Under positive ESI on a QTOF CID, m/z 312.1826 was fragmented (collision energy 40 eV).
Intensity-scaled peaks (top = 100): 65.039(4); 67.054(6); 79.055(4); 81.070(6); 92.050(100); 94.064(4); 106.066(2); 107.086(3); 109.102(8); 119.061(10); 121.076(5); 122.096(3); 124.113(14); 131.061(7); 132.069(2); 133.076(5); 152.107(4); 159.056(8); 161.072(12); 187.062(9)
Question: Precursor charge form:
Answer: [M+H]+
Question: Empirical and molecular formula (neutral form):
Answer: C17H21N5O
Question: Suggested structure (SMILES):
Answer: O=C(c1cn(Cc2cccnc2)nn1)N1CCC2CCCCC21
